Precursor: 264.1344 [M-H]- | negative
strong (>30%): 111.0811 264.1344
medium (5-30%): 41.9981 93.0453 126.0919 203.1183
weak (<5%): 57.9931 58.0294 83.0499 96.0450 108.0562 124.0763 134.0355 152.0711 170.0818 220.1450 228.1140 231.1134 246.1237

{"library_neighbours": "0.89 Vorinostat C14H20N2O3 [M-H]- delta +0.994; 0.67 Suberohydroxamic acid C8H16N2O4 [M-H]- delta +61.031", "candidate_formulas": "C8H20ClN7O (-0.4 ppm), C11H21F2N3S (-2.8 ppm), C13H19N3O3 (-3.6 ppm); 5 CHNOPSFCl formulas within 5 ppm", "formula": "C13H19N3O3", "precursor_ion": "C13H18N3O3-", "fragments": "203.1183 C12H15N2O-; 126.0919 C7H12NO-; 111.0811 C7H11O-; 93.0453 C5H5N2-; 41.9981 CNO-", "groups": "amide, pyridine", "smiles": "O=C(CCCCCCC(=O)Nc1cccnc1)NO", "name": "pyroxamide", "instrument": "Orbitrap ID-X", "collision_energy": "NCE 20"}
